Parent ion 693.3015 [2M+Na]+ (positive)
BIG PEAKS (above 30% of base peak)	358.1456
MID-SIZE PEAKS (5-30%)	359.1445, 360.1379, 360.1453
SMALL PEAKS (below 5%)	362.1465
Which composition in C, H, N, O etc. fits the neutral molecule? C18H25NO3S
Which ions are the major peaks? 358.1456 C18H25NNaO3S+
Instrument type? Bruker timsTOF Pro 2
Energy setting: 40 eV
CCS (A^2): 284.8
